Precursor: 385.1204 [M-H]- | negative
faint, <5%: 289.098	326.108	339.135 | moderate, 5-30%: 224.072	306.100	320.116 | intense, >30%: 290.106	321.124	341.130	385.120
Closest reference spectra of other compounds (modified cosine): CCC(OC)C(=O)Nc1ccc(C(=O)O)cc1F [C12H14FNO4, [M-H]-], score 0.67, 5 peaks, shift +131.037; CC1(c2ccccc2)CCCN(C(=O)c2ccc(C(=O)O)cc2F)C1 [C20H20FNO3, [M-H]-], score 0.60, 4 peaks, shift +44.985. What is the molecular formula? C20H19FN2O5. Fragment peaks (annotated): 341.130 C19H18FN2O3-; 321.124 C19H17N2O3-; 306.100 C18H14N2O3-. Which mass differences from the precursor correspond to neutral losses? CO2 (carbon dioxide) to 341.130. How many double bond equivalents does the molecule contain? 12. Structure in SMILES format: COc1ccc(C(=O)N2CCCC2)cc1NC(=O)c1ccc(C(=O)O)cc1F. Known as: 3-fluoro-4-{[2-methoxy-5-(pyrrolidine-1-carbonyl)phenyl]carbamoyl}benzoic acid. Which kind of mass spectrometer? Bruker timsTOF Pro 2. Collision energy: 20 eV. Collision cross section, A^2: 215.7.
